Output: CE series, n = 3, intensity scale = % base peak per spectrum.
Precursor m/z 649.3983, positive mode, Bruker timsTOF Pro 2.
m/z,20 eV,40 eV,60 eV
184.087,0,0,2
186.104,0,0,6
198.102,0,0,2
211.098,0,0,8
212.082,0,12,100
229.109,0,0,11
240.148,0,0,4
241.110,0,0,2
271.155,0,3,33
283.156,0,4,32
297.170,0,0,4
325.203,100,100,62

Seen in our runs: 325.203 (C19H25N4O+) tops the low-energy scan, 212.082 (C12H10N3O+) tops the high-energy scan.
{"adduct": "[2M+H]+", "fragments": "325.203 C19H25N4O+, 283.156 C16H19N4O+, 271.155 C15H19N4O+, 229.109 C12H13N4O+, 212.082 C12H10N3O+", "formula": "C19H24N4O", "smiles": "O=C(c1ccc(-c2nc(C3CC3)n[nH]2)cc1)N(C(C)C)C1CCC1"}
